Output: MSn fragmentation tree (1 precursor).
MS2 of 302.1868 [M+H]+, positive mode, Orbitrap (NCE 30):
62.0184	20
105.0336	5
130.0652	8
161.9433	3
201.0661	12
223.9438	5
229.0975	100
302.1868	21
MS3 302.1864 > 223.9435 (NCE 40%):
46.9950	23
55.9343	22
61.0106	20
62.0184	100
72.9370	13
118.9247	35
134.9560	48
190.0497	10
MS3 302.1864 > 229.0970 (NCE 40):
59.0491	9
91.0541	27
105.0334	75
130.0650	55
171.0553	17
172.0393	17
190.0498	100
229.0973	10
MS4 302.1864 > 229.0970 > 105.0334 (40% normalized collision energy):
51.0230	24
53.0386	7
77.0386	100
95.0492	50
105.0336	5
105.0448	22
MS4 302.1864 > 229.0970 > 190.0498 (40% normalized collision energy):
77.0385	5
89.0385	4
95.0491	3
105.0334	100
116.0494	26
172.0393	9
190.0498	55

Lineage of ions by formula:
C17H24N3O2+ -(C4H11N)-> C13H13N2O2+
Q: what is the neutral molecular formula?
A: C17H23N3O2
Q: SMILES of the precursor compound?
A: CCN(CC)CCCNC(=O)c1cc(-c2ccccc2)on1
Q: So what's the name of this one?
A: N-[3-(diethylamino)propyl]-5-phenyl-3-isoxazolecarboxamide
